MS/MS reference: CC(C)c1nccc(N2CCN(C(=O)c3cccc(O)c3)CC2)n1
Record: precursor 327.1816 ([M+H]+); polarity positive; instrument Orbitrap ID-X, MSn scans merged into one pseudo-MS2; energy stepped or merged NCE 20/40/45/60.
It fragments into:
mass/charge	Height
327.182	0.13
207.160	0.31
190.086	0.84
164.118	0.47
164.071	0.03
148.087	0.03
137.107	0.10
121.064	0.03
121.028	0.86
111.044	0.53
95.060	0.08
93.033	0.10
70.065	0.03
69.045	0.10
68.049	0.03
65.039	1.00
